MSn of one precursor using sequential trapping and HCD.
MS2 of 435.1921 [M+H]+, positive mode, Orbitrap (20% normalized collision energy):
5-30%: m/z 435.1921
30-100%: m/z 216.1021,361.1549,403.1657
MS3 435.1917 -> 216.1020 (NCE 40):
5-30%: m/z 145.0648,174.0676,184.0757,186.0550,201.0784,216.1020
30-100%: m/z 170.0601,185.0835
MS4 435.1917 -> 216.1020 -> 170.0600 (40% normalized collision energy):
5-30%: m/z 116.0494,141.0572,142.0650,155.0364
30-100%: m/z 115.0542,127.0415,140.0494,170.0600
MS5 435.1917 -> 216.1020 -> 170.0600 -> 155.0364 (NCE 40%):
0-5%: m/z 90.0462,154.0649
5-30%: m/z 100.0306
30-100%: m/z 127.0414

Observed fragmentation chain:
C25H27N2O5+ -(C12H13NO3)-> C13H14NO2+ -(C2H6O)-> C11H8NO+ -(CH3)-> C10H5NO+
1. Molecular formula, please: C25H26N2O5
2. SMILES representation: COC(=O)CC1c2cc(OC)c(OC)cc2CCN1C(=O)c1cc(C)c2ccccc2n1
